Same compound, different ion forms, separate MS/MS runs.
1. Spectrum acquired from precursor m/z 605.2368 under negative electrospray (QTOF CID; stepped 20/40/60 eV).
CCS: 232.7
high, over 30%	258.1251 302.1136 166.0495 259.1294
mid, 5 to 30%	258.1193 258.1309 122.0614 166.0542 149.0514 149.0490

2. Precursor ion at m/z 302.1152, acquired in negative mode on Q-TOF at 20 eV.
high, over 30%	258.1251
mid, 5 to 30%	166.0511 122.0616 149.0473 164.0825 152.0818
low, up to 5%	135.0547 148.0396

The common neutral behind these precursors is 303.1220 from 605.2368 as [2M-H]-, 303.1225 from 302.1152 as [M-H]-.
Formula	C15H17N3O4
Fragments	from the [2M-H]- precursor, 302.1136 C15H16N3O4-; 258.1251 C14H16N3O2-; 166.0495 C8H8NO3-; 122.0614 C7H8NO-
Smiles	Cc1nn(C)cc1CC(=O)N1CCc2occc2C1C(=O)O
